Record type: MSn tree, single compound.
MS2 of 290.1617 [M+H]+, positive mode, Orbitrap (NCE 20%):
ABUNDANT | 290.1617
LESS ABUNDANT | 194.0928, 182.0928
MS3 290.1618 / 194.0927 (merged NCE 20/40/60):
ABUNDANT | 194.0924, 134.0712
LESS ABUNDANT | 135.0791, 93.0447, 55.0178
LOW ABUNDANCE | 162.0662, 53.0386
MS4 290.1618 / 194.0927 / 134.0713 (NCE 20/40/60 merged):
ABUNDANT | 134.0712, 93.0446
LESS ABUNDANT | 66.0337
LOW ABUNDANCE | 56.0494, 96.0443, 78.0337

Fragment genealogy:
C14H20N5O2+, minus C5H8N2 gives C9H12N3O2+, minus C2H4O2 gives C7H8N3+
- Molecular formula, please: C14H19N5O2
- Structure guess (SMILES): COC(=O)C1CCc2nnc(Cn3nc(C)cc3C)n2C1
